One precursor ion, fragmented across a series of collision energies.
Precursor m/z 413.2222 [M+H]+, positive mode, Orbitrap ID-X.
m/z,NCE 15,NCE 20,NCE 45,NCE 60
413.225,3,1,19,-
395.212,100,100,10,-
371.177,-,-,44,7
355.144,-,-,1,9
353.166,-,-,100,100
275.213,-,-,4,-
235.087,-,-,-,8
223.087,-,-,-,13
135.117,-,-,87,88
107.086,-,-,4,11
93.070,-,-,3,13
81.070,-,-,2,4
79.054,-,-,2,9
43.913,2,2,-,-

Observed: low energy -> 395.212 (C27H27N2O+) base peak; high energy -> 353.166 (C24H21N2O+) base peak.
Question: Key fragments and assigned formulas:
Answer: 395.212 C27H27N2O+, 371.177 C24H23N2O2+, 353.166 C24H21N2O+, 135.117 C10H15+, 107.086 C8H11+, 93.070 C7H9+
Question: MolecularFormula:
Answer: C27H28N2O2
Question: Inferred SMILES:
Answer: CC(C)Oc1ccc(-n2cnc3cc(C=Cc4ccc(C(C)(C)O)cc4)ccc32)cc1
Question: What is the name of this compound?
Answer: (E)-LHF-535
